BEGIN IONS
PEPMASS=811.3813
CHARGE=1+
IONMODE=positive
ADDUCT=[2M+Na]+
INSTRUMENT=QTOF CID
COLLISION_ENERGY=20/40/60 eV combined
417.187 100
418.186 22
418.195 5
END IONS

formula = C20H25F3N4O
